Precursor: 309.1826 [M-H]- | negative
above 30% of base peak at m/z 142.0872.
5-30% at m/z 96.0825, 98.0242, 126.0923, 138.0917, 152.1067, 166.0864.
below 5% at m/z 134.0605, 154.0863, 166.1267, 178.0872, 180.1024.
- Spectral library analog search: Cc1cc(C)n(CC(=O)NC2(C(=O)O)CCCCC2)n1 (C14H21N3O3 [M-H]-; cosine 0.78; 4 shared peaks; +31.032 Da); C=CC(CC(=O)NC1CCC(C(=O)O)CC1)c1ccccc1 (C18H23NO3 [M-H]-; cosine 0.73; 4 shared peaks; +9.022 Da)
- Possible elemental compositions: C16H26N2O4 (+2.0 ppm), C17H22N6 (-2.3 ppm), C14H28F2N2OS (+2.7 ppm), C10H27N6O3P (+5.3 ppm), C17H27FN2S (+6.4 ppm); 22 CHNOPSFCl formulas within 10 ppm
- From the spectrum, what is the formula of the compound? C16H26N2O4
- Molecular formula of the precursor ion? C16H25N2O4-
- Determine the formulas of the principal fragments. 180.1024 C10H14NO2-; 166.0864 C9H12NO2-; 152.1067 C9H14NO-; 142.0872 C7H12NO2-; 138.0917 C8H12NO-; 126.0923 C7H12NO-; 98.0242 C4H4NO2-; 96.0825 C6H10N-
- Structure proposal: CC(C)CN1CC(C(=O)NC2(C(=O)O)CCCCC2)CC1=O
- Which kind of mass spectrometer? Bruker timsTOF Pro 2
- Energy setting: 60 eV
- Collision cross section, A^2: 184.3
